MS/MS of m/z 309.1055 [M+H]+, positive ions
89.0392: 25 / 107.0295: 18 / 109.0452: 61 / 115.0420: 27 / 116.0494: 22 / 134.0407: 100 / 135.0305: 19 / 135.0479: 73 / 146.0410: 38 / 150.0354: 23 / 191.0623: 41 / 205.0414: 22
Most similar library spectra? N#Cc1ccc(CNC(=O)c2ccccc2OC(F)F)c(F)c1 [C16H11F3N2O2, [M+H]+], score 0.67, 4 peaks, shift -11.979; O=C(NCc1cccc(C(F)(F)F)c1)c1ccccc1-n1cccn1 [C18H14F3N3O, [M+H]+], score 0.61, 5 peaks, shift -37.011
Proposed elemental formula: C15H14F2N2O3
Annotated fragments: 135.0479 C8H6FN+, 116.0494 C8H6N+, 115.0420 C8H5N+, 109.0452 C7H6F+, 89.0392 C4H6FO+
Peaks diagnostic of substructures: 109.0452 = fluorobenzyl
Enter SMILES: C1COCCC1(F)C(=O)Nc1nc(-c2ccccc2F)co1
Putative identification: 4-fluoro-N-[4-(2-fluorophenyl)-1,3-oxazol-2-yl]oxane-4-carboxamide
MS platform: Bruker timsTOF Pro 2
Collision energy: 60 eV
Collision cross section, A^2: 166.6
